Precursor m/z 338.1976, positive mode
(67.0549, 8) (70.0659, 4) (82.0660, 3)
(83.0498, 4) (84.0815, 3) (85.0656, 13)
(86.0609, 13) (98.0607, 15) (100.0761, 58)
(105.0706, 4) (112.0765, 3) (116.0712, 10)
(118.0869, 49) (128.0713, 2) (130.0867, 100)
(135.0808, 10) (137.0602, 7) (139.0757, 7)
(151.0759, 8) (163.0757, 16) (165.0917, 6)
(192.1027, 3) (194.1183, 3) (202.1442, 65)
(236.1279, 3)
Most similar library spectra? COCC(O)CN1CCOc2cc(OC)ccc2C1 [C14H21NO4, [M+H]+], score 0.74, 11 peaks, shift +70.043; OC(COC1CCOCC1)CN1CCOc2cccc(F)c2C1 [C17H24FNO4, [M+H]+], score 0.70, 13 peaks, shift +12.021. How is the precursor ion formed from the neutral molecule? [M+H]+. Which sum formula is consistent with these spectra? C18H27NO5. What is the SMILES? c1cc(OC)cc2c1CN(CC(O)COC1CCOCC1)CCO2. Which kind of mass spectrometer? Bruker timsTOF Pro 2. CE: 40 eV. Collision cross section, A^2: 178.1.
